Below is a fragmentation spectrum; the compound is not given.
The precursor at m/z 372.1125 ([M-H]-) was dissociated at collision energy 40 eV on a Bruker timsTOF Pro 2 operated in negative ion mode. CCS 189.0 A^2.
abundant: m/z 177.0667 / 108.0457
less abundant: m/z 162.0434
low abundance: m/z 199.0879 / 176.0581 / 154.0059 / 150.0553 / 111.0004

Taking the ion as [M-H]-, the neutral mass is 372.1125 + 1.0073 = 373.1198 Da.
Taking C19H20ClN3O3 from the 103 candidates at 10 ppm (+1.2 ppm error, RDBE 11).
Fragment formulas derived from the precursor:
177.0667 C9H9N2O2-, loss of C10H10ClNO
108.0457 C6H6NO-, loss of C13H13ClN2O2
Bond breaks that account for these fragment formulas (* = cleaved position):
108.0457 *c1cc(C)cc(O)n1
Structure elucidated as N1(C(=O)c2cc(C)cc(O)n2)CCCN(C(=O)c2ccc(Cl)cc2)CC1; its formula is C19H20ClN3O3.
